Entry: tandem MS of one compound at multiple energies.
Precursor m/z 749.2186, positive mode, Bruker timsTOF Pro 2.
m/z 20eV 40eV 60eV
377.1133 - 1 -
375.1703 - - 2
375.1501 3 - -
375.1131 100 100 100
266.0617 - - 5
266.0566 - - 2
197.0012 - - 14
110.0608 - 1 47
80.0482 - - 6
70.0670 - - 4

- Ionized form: [2M+H]+
- What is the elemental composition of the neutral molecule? C17H18N4O4S
- Proposed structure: Cc1ccc(OC2CCN(S(=O)(=O)c3ccc4[nH]c(=O)[nH]c4c3)C2)cn1
